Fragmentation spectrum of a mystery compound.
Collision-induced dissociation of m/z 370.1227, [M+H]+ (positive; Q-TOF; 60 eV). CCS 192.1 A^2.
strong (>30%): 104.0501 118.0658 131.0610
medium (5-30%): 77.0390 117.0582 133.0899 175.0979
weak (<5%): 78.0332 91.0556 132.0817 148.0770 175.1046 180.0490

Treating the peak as [M+H]+ leaves a neutral of 370.1227 - 1.0073 = 369.1154 Da.
Formula: C19H19N3O3S, +1.9 ppm, RDBE 12 (one of 104 candidates at 10 ppm).
MS2 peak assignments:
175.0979 C11H13NO+, loss of C8H7N2O2S
133.0899 C9H11N+, loss of C10H9N2O3S
132.0817 C9H10N+, loss of C10H10N2O3S
131.0610 C8H7N2+, loss of C11H13NO3S
118.0658 C8H8N+, loss of C11H12N2O3S
117.0582 C8H7N+, loss of C11H13N2O3S
104.0501 C7H6N+, loss of C12H14N2O3S
78.0332 C5H4N+, loss of C14H16N2O3S
77.0390 C6H5+, loss of C13H15N3O3S; phenyl
These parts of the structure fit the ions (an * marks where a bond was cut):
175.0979 *c1ccc2c(c1)CC(C)N2C(C)=O
133.0899 *c1ccc2c(c1)CC(C)N2*
132.0817 *c1ccc2c(c1)CC(C)N2*
131.0610 *Nc1ccc2[nH]ccc2c1
Answer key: 1-acetyl-N-(1H-indol-5-yl)-2-methyl-2,3-dihydro-1H-indole-5-sulfonamide (C19H19N3O3S); SMILES c12cc(S(=O)(=O)Nc3ccc4[nH]ccc4c3)ccc1N(C(C)=O)C(C)C2
